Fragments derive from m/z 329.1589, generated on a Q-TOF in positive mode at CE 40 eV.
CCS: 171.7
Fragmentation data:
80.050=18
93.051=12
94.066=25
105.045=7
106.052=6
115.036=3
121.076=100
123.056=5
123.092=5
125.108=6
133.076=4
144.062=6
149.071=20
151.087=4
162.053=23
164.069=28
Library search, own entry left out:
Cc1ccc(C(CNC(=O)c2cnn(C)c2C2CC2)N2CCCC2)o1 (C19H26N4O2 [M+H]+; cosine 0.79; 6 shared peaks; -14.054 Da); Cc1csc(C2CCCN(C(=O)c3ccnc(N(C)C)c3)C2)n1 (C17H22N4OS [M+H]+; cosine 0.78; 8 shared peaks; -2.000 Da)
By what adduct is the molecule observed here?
[M+H]+
Monoisotopic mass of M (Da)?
328.1511
Formula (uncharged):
C15H19F3N4O
Identify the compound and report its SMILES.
N1CC2(CNC(=O)c3c(C4CC4)cnn3C)CC2(C(F)(F)F)C1
